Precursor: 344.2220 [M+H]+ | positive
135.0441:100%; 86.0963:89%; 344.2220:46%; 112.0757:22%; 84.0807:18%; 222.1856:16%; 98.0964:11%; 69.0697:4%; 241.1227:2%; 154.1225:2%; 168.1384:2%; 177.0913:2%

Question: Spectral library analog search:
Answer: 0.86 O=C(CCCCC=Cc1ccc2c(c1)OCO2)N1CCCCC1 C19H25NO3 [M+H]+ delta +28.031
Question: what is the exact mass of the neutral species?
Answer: 343.2147
Question: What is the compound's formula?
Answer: C21H29NO3
Question: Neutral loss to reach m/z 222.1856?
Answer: C7H6O2
Question: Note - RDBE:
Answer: 8
Question: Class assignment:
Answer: Organoheterocyclic compounds > Benzodioxoles
Question: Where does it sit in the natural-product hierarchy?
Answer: Alkaloids; Lysine alkaloids
Question: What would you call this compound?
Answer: Piperoleine B
Question: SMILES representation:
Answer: O=C(CCCCCCC=Cc1ccc2c(c1)OCO2)N1CCCCC1
Question: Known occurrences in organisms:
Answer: Piper nigrum, Piper retrofractum
Question: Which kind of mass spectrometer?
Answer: Orbitrap ID-X
Question: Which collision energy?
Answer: 30% (normalized)
